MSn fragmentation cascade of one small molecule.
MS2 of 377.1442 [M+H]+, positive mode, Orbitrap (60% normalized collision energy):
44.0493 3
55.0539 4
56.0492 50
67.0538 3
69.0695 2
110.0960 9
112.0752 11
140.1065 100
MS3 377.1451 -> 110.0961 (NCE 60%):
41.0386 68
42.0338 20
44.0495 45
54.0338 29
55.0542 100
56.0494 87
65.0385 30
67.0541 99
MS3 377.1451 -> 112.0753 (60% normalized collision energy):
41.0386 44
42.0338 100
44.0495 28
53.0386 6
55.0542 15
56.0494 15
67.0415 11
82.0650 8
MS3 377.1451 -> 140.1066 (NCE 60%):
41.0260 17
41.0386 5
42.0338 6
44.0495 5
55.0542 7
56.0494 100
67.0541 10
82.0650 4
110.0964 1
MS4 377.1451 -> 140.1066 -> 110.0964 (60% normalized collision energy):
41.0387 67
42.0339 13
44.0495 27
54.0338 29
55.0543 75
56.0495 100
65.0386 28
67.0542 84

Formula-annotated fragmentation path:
C18H22FN4O2S+ -(C11H10FN3O2S)-> C7H12N+
C18H22FN4O2S+ -(C12H12FN3OS)-> C6H10NO+
C18H22FN4O2S+ -(C10H8FN3OS)-> C8H14NO+ -(CH2O)-> C7H12N+
Formula: C18H21FN4O2S
Smiles: O=C(NCc1ccc(F)cc1)c1nnc(CN2CCOC3(CCC3)C2)s1
